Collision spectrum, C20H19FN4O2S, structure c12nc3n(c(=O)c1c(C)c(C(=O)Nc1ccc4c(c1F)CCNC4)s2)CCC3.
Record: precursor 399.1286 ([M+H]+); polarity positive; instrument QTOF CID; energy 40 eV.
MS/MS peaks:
intense, 30-100%: [233.038]
moderate, 5-30%: [207.059 [C10H11N2OS+], 235.036]
faint, 0-5%: [205.044, 370.102 [C19H17FN3O2S+]]
Ion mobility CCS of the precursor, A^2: 209.3
